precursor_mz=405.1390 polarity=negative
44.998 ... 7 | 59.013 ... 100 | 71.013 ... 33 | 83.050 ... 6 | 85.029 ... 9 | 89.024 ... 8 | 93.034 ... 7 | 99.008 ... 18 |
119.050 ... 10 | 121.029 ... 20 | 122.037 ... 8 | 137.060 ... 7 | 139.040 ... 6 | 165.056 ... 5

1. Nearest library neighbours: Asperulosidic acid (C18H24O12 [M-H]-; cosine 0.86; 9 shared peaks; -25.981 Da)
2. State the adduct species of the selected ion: [M-H]-
3. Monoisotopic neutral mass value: 406.1475
4. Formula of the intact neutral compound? C17H26O11
5. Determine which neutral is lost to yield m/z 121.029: C10H20O9
6. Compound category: Terpene glycosides
7. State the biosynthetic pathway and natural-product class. Terpenoids / Monoterpenoids / Iridoids monoterpenoids
8. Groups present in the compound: ester; alcohol; glycoside
9. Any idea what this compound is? 8-O-Acetylharpagide
10. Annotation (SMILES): O(C(C)=O)C1(C)CC(O)C2(O)C=COC(OC3OC(CO)C(O)C(O)C3O)C12
11. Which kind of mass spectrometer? Orbitrap ID-X
12. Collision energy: NCE 60
